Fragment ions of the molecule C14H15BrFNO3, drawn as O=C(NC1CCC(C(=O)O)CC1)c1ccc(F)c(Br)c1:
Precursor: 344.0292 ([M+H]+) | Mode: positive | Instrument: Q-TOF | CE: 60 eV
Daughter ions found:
+++ [>30%] | 172.9404 [C6H3BrF+], 200.9400
++ [5-30%] | 81.0712 [C6H9+], 94.0226 [C6H3F+]
+ [<5%] | 79.0549, 152.9340 [C6H2Br+], 201.9380
CCS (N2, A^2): 169.2
